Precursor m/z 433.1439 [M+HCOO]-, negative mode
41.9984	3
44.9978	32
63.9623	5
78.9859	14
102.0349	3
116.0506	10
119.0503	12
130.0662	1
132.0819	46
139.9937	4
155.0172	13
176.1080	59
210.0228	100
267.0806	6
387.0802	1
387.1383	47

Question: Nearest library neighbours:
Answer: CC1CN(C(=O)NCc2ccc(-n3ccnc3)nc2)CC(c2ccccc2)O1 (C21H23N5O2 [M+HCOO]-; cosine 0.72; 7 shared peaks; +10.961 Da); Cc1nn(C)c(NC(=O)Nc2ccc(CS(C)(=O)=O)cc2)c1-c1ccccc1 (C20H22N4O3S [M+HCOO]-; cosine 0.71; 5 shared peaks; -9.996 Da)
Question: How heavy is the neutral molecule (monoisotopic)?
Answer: 388.1457
Question: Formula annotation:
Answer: C20H24N2O4S
Question: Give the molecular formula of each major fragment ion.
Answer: 387.1383 C20H23N2O4S-; 210.0228 C9H8NO3S-; 176.1080 C11H14NO-; 155.0172 C7H7O2S-; 132.0819 C9H10N-; 119.0503 C8H7O-; 116.0506 C8H6N-; 78.9859 CH3O2S-
Question: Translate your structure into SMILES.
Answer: S(C)(=O)(=O)c1ccc(CNC(=O)N2CC(C)OC(c3ccccc3)C2)cc1
Question: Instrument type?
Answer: Orbitrap ID-X, MSn scans merged into one pseudo-MS2
Question: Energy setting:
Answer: NCE 15/20/40/60 merged
